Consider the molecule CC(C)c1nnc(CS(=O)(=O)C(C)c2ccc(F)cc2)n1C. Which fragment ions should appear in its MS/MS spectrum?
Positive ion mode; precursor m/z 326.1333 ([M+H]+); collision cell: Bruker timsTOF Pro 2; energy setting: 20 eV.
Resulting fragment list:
strong (>30%): 140.118
medium (5-30%): 139.111 204.081 326.134
CCS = 174.4
